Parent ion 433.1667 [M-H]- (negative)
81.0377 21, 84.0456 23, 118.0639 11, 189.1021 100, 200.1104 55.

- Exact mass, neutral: 434.1761
- Proposed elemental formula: C26H27ClN2O2
- Write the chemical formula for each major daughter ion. 189.1021 C11H13N2O-, 84.0456 C4H6NO-
- SMILES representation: O=C(NC1CCN(Cc2ccccc2)CC1CO)c1cc(-c2ccccc2)ccc1Cl
- Name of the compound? N-[1-benzyl-3-(hydroxymethyl)piperidin-4-yl]-4-chloro-[1,1'-biphenyl]-3-carboxamide
- Which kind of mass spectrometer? Bruker timsTOF Pro 2
- CE: 40 eV
- Collision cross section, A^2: 218.5
